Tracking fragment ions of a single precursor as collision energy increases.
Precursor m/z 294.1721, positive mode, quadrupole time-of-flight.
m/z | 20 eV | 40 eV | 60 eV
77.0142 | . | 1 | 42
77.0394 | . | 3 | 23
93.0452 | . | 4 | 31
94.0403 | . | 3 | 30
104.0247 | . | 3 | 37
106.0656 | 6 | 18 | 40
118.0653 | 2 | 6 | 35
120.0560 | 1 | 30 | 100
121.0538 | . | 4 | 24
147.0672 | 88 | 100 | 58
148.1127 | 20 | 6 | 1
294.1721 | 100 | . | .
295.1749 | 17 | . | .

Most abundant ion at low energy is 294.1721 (C17H20N5+); at high energy it is 120.0560 (C6H6N3+).
Question: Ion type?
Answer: [M+H]+
Question: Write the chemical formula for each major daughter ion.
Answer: 148.1127 C10H14N+, 147.0672 C7H7N4+, 120.0560 C6H6N3+, 118.0653 C8H8N+, 106.0656 C7H8N+, 104.0247 C5H2N3+, 94.0403 C4H4N3+, 77.0394 C6H5+
Question: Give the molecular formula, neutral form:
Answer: C17H19N5
Question: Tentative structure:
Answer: CCC1CN(c2ccccc2)CCN1c1cnc(C#N)cn1
Question: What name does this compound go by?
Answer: 5-(2-ethyl-4-phenylpiperazin-1-yl)pyrazine-2-carbonitrile
